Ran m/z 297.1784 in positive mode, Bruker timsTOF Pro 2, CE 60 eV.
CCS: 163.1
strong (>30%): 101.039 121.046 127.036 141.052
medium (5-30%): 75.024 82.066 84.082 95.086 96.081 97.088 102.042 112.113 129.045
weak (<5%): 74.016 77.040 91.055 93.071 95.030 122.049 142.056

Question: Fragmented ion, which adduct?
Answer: [M+H]+
Question: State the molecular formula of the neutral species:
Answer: C16H22F2N2O
Question: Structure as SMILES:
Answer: CC1CCCN(C(=O)CCc2cc(F)ccc2F)C1CN
